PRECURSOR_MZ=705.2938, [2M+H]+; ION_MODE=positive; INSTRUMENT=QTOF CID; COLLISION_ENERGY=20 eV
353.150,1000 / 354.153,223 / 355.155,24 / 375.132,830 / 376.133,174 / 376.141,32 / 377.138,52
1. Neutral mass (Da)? 352.1423
2. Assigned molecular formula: C20H20N2O4
